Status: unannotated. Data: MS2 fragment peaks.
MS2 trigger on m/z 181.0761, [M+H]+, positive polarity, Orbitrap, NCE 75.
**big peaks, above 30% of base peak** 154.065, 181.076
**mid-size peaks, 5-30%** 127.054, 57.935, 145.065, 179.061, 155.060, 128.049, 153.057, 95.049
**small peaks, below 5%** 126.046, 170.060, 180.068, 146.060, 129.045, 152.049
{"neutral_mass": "180.0687", "precursor_ion": "C12H9N2+", "fragments": "180.068 C12H8N2+", "formula": "C12H8N2", "rdbe": "10", "class": "Organoheterocyclic compounds / Phenanthrolines", "groups": "benzene ring, pyridine", "smiles": "c1cnc2c(c1)ccc1cccnc12", "name": "1,10-phenanthroline"}
